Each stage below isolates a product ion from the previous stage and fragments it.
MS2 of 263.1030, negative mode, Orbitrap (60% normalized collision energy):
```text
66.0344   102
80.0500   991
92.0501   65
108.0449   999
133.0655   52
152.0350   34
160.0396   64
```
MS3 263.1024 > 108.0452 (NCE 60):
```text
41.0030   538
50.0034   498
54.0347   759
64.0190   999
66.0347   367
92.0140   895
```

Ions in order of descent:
C13H15N2O4- -(C7H9NO3)-> C6H6NO-
Adduct: [M-H]-
Formula: C13H16N2O4
Smiles: Cn1ccc(C(=O)N2CCC(C(=O)O)CC2)cc1=O
